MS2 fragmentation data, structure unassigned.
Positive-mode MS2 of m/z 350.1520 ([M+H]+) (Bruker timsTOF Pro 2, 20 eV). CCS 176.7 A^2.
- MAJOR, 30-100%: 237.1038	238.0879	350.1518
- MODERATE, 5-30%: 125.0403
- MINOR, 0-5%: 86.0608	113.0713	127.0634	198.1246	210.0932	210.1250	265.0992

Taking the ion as [M+H]+, the neutral mass is 350.1520 - 1.0073 = 349.1447 Da.
Mass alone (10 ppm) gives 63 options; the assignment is C17H20FN3O4, error +2.7 ppm, RDBE 9.
Fragment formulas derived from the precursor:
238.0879 C12H13FNO3+, loss of C5H8N2O
127.0634 C6H9NO2+, loss of C11H12FN2O2
125.0403 C7H6FO+, loss of C10H15N3O3
Structure: CC(C)c1nnc(C2COCCN2C(=O)COc2ccccc2F)o1 (C17H20FN3O4).
